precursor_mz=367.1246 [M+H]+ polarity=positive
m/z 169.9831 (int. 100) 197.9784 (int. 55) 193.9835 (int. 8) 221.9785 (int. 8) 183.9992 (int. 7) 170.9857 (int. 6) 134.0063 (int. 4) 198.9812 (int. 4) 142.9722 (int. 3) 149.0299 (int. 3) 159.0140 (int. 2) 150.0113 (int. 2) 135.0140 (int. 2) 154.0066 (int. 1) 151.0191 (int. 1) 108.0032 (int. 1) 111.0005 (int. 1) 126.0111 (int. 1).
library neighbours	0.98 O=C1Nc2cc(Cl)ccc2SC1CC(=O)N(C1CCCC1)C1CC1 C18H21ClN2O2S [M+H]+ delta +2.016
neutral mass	366.1169
candidate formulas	C18H23ClN2O2S (+1.2 ppm), C20H24Cl2O2 (+5.4 ppm), C13H17F3N4O5 (+6.1 ppm), C9H24FN4O6PS (+9.6 ppm); 123 CHNOPSFCl formulas within 10 ppm
formula	C18H23ClN2O2S
groups	amide, lactam, thioether, benzene ring, aryl chloride
smiles	CC1CC1CN(C(=O)CC1Sc2ccc(Cl)cc2NC1=O)C(C)C
instrument	Bruker timsTOF Pro 2
collision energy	60 eV
ccs	187.7
